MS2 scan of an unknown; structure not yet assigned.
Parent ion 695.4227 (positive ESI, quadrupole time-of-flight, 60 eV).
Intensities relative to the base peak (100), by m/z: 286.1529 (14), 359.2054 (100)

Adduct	[2M+Na]+
Fragments	359.2054 C17H28N4NaO3+; 286.1529 C14H21N3NaO2+
Formula	C17H28N4O3
Rdbe	6
Smiles	CNC(=O)CC1(O)CCCN(C(=O)c2cn(C)nc2C(C)(C)C)C1
Name	2-[1-(3-tert-butyl-1-methyl-1H-pyrazole-4-carbonyl)-3-hydroxypiperidin-3-yl]-N-methylacetamide
